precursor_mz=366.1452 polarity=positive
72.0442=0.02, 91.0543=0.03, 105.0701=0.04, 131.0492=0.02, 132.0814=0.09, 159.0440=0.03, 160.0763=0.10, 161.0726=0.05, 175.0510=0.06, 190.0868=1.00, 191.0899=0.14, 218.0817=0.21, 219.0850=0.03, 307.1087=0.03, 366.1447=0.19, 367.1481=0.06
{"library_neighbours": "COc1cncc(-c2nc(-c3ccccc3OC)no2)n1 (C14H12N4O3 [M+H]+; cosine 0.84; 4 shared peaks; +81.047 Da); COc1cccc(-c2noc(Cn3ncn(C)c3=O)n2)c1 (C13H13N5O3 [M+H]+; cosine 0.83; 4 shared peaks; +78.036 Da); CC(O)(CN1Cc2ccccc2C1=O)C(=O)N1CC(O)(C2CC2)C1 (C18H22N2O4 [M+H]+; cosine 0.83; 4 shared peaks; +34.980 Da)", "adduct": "[M+H]+", "formula": "C20H19N3O4", "fragments": "190.0868 C11H12NO2+; 175.0510 C9H7N2O2+; 161.0726 C9H9N2O+; 160.0763 C10H10NO+; 159.0440 C10H7O2+; 132.0814 C9H10N+; 105.0701 C8H9+", "smiles": "COc1cccc(-c2noc(C3OCC(=O)N(C)C3c3ccccc3)n2)c1", "name": "6-[3-(3-methoxyphenyl)-1,2,4-oxadiazol-5-yl]-4-methyl-5-phenylmorpholin-3-one", "instrument": "Bruker timsTOF Pro 2", "collision_energy": "20 eV", "ccs": "192.3"}
